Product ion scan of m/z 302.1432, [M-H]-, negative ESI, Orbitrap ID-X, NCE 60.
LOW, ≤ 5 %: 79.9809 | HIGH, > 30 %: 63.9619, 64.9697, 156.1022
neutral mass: 303.1504
formula: C14H25NO4S
fragments: 156.1022 C8H14NO2-, 79.9809 H2NO2S-, 64.9697 HO2S-, 63.9619 O2S-
smiles: O=C(O)CCC1CCCN(S(=O)(=O)CCC2CCC2)C1
